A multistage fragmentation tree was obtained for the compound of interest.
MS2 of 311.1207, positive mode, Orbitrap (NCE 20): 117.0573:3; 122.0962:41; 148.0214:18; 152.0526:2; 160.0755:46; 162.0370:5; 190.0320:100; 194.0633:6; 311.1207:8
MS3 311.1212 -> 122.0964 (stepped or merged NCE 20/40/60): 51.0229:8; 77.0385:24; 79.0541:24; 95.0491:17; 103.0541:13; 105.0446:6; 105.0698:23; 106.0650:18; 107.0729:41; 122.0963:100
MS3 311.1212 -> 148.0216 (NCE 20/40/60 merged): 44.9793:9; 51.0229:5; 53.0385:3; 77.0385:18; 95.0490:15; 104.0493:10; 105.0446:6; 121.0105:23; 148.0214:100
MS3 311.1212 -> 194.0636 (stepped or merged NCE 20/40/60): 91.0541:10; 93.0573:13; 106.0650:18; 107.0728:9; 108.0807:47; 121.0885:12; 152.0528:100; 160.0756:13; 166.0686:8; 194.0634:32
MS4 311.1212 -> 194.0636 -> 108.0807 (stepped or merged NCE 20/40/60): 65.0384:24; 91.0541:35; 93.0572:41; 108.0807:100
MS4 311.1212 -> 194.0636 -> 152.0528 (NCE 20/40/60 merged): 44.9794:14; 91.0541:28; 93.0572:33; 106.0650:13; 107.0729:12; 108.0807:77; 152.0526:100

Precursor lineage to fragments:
C18H19N2OS+ -(C10H7NOS)-> C8H12N+
C18H19N2OS+ -(C10H13NO)-> C8H6NS+
C18H19N2OS+ -(C8H7N)-> C10H12NOS+ -(C3H2OS)-> C7H10N+
C18H19N2OS+ -(C8H7N)-> C10H12NOS+ -(C2H2O)-> C8H10NS+
1. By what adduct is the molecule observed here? [M+H]+
2. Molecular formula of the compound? C18H18N2OS
3. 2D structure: Cc1cc(C)cc(NC(=O)CSc2c[nH]c3ccccc23)c1
